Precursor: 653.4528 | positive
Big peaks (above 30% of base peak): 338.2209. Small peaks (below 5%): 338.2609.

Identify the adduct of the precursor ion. [2M+Na]+
Predicted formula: C19H29N3O
Precursor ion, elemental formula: C38H58N6NaO2+
What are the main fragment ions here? 338.2209 C19H29N3NaO+
Instrument: Bruker timsTOF Pro 2
Energy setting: 40 eV
CCS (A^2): 251.6
